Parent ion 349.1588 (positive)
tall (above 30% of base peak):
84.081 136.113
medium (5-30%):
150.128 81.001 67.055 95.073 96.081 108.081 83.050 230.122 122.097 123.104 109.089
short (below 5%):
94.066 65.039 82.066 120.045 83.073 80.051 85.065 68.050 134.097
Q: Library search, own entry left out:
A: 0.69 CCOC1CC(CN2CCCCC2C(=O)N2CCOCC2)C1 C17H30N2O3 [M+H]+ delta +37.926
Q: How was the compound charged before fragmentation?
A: [M+H]+
Q: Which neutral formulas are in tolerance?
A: C18H24N2O3S (+2.2 ppm), C17H29ClO3S (-3.1 ppm), C19H25O4P (+7.1 ppm); 67 CHNOPSFCl formulas within 10 ppm
Q: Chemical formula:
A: C18H24N2O3S
Q: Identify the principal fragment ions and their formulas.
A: 150.128 C10H16N+; 136.113 C9H14N+; 84.081 C5H10N+
Q: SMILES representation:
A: CS(=O)(=O)CC1(CN2CCCCC2c2nc3ccccc3o2)CC1
Q: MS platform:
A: Bruker timsTOF Pro 2
Q: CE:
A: 60 eV
Q: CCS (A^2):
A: 178.8
